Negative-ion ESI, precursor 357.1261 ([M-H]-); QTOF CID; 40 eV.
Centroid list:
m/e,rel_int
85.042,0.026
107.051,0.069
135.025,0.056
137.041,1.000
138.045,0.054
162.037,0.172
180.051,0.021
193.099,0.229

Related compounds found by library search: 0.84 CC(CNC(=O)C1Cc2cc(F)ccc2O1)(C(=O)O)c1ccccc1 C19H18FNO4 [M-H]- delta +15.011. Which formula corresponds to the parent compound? C19H19FN2O4. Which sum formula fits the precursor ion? C19H18FN2O4-. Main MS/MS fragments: 193.099 C10H13N2O2-; 162.037 C9H5FNO-; 137.041 C8H6FO-. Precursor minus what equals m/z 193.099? C9H5FO2. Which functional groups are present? amide; methoxy; benzene ring; aryl fluoride. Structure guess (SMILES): COc1cccc(C(=O)NCCNC(=O)C2Cc3cc(F)ccc3O2)c1.
